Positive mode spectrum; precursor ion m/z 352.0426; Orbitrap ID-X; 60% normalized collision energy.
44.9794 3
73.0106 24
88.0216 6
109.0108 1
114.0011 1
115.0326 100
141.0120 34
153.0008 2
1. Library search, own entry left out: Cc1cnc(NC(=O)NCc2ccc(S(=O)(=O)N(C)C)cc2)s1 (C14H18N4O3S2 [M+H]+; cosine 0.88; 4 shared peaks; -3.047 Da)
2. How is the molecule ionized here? [M+H]+
3. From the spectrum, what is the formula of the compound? C14H13N3O4S2
4. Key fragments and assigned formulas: 141.0120 C5H5N2OS+; 115.0326 C4H7N2S+
5. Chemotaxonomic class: Organoheterocyclic compounds / Benzothiazines
6. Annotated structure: Cc1cnc(NC(=O)C2=C(O)c3ccccc3S(=O)(=O)N2C)s1
7. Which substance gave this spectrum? meloxicam
